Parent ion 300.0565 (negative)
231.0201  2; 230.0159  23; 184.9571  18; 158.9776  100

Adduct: [M-H]-
Candidate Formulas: C14H17Cl2NO2 (+0.5 ppm), C10H18ClFNO4P (-2.7 ppm), C10H9F6N3O (-4.0 ppm), C7H16ClN5O4S (+8.7 ppm); 48 CHNOPSFCl formulas within 10 ppm
Formula: C14H17Cl2NO2
Fragments: 230.0159 C10H10Cl2NO-, 184.9571 C8H3Cl2O-, 158.9776 C7H5Cl2-
Smiles: CN(CC(O)C1CC1)C(=O)Cc1ccc(Cl)c(Cl)c1
Instrument: Bruker timsTOF Pro 2
Collision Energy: 20 eV
Ccs: 171.2
